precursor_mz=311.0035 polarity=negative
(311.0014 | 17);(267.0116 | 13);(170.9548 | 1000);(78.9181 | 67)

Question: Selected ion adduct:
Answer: [M-H]-
Question: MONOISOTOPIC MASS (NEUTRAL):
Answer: 312.0110
Question: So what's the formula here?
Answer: C12H13BrN2O3
Question: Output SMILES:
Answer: O=C(O)C1CCC(C(=O)Nc2ccc(Br)cn2)C1
Question: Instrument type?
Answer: Orbitrap ID-X
Question: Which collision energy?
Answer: NCE 30%
